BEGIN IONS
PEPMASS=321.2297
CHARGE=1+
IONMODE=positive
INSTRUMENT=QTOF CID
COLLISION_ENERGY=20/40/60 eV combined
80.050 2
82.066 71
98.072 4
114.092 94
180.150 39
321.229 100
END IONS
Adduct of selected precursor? [M+H]+
Which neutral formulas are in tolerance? C16H33ClN2O2 (-2.0 ppm), C17H28N4O2 (+3.7 ppm), C12H26F2N8 (-7.6 ppm), C10H25FN10O (+8.6 ppm); 12 CHNOPSFCl formulas within 10 ppm
Candidate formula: C17H28N4O2
Putative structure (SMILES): C(=O)(Nc1cc(C2CCCCC2)nn1C)C1CC(OC)CN1C
